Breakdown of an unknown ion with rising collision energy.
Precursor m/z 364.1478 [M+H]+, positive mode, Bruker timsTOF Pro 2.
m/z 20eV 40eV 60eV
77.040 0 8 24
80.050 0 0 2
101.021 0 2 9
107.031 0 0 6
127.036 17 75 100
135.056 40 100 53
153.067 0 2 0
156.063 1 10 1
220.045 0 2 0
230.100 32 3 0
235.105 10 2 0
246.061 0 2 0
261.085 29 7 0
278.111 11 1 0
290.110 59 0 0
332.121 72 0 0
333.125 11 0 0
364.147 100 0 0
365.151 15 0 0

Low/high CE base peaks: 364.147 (C18H20F2N3O3+) / 127.036 (C7H5F2+).
{"fragments": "332.121 C17H16F2N3O2+; 290.110 C15H14F2N3O+; 278.111 C14H14F2N3O+; 261.085 C14H11F2N2O+; 230.100 C11H14F2NO2+; 156.063 C8H8F2N+; 127.036 C7H5F2+", "formula": "C18H19F2N3O3", "smiles": "COC(=O)CCN(Cc1cccc(F)c1F)C(=O)c1cc(C2CC2)[nH]n1"}
